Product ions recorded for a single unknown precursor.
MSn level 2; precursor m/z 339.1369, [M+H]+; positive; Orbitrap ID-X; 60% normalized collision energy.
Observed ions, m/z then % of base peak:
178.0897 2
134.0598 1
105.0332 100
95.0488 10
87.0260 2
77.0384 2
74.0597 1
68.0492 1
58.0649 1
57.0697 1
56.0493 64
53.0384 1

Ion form [M+H]+; neutral M computed as 339.1369 - 1.0073 = 338.1296.
Mass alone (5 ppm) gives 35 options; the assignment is C16H22N2O4S, error -1.2 ppm, RDBE 7.
Peak-by-peak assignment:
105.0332 C7H5O+, loss of C9H18N2O3S; benzoyl
56.0493 C3H6N+, loss of C13H17NO4S
Substructure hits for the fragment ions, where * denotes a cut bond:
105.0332 *C(=O)c1ccccc1
56.0493 *C1CN(*)C1
Structure: CC(C)CS(=O)(=O)C1CN(C(=O)CNC(=O)c2ccccc2)C1 (C16H22N2O4S).
